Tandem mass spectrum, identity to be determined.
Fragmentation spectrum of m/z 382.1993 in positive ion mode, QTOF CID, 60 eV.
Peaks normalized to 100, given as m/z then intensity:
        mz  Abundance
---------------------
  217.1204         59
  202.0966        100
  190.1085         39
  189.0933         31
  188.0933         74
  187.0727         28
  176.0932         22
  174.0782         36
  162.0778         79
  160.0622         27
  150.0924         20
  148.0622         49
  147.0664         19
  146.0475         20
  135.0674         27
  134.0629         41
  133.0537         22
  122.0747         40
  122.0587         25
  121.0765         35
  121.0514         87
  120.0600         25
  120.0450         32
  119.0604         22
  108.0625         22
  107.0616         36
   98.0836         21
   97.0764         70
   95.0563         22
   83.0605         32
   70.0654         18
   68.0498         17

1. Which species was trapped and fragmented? [M+H]+
2. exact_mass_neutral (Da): 381.1913
3. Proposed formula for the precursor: C19H24N7O2+
4. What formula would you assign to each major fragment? 202.0966 C11H12N3O+, 188.0933 C9H10N5+, 162.0778 C7H8N5+, 121.0514 C5H5N4+, 97.0764 C5H9N2+
5. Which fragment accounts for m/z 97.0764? C5H9N2+
6. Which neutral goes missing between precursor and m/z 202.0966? C8H12N4O
7. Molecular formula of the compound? C19H23N7O2
8. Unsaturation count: 12
9. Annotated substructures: amide, tertiary amine, aniline nitrogen, benzene ring, piperazine
10. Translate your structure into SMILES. CCOc1ccccc1NC(=O)CN1CCN(c2ccc3nncn3n2)CC1
11. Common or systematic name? N-(2-ethoxyphenyl)-2-(4-{[1,2,4]triazolo[4,3-b]pyridazin-6-yl}piperazin-1-yl)acetamide
